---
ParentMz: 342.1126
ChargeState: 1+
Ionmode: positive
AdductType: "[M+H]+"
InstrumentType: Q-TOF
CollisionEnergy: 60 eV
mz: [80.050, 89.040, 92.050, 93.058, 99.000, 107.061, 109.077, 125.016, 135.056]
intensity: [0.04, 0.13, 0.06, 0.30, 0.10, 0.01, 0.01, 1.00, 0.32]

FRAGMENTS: 135.056 C7H7N2O+; 125.016 C7H6Cl+; 93.058 C6H7N+; 92.050 C6H6N+; 89.040 C7H5+; 80.050 C5H6N+
DIAGNOSTIC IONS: 125.016 = chlorobenzyl
FORMULA: C17H16ClN5O
RDBE: 12
GROUPS: urea, benzene ring, pyridine, pyrazole, aryl chloride
SMILES: O=C(NCc1cccnc1)Nc1cnn(Cc2ccc(Cl)cc2)c1
